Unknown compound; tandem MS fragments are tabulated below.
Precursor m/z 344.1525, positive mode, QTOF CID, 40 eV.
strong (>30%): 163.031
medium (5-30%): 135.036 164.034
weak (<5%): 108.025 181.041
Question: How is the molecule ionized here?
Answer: [M+H]+
Question: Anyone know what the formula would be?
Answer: C17H18FN5O2
Question: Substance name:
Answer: 6-fluoro-4-{2-[5-(propan-2-yl)-1,2,4-oxadiazol-3-yl]pyrrolidine-1-carbonyl}-1H-1,3-benzodiazole
Question: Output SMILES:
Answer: CC(C)c1nc(C2CCCN2C(=O)c2cc(F)cc3[nH]cnc23)no1
